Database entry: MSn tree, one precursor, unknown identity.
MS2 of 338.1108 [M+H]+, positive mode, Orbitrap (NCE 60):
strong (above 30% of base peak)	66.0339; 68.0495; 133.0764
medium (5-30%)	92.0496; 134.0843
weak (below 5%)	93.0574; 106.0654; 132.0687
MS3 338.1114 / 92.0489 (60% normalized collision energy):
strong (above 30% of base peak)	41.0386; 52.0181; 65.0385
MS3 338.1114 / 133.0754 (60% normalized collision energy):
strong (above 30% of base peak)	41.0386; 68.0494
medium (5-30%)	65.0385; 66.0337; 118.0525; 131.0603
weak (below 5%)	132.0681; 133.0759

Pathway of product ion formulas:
C16H15F3N3O2+, minus C10H9F3N2O2 gives C6H6N+
C16H15F3N3O2+, minus C8H6F3NO2 gives C8H9N2+
{"formula": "C16H14F3N3O2", "smiles": "Cc1cc(C(=O)Nc2ccccc2OC(F)(F)F)nc(C2CC2)n1"}
